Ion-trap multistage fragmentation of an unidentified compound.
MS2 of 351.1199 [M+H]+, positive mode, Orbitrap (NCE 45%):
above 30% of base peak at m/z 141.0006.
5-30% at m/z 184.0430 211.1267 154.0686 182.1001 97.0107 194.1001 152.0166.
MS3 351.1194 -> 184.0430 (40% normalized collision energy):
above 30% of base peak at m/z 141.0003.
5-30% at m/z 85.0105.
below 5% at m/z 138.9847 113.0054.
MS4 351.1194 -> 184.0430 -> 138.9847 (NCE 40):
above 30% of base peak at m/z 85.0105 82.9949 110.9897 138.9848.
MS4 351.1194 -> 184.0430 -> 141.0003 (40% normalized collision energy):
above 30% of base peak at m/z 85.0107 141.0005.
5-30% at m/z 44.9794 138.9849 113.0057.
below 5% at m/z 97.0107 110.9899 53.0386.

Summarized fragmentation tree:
C17H23N2O2S2+ -(C9H13NS)-> C8H10NO2S+ -(C2H7N)-> C6H3O2S+
C17H23N2O2S2+ -(C9H13NS)-> C8H10NO2S+ -(C2H5N)-> C6H5O2S+
Question: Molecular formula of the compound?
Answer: C17H22N2O2S2
Question: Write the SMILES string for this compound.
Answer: C1(c2nc(C(C)C)cs2)CCCN(Cc2ccsc2C(=O)O)C1
Question: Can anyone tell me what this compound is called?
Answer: 3-({3-[4-(propan-2-yl)-1,3-thiazol-2-yl]piperidin-1-yl}methyl)thiophene-2-carboxylic acid
